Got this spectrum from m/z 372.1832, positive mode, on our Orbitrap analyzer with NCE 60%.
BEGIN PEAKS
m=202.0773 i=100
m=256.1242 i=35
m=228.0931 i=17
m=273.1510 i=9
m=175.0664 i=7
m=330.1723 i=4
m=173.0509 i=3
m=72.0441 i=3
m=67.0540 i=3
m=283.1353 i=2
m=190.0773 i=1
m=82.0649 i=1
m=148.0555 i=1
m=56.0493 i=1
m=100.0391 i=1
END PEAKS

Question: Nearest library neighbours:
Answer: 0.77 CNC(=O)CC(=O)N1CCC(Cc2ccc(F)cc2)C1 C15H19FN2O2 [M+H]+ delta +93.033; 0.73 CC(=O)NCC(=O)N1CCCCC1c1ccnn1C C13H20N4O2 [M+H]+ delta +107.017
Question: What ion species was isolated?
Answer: [M+H]+
Question: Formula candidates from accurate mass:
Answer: C19H22FN5O2 (+0.5 ppm), C20H26N3O2P (-0.9 ppm), C13H28Cl2FN7 (-2.2 ppm), C18H26FNO6 (+4.1 ppm); 28 CHNOPSFCl formulas within 5 ppm
Question: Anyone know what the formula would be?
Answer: C19H22FN5O2
Question: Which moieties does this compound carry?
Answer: amide; benzene ring; piperidine; aryl fluoride
Question: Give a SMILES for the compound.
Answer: CC(=O)NCC(=O)NC1CCN(c2ccc(-c3cccc(F)c3)nn2)CC1
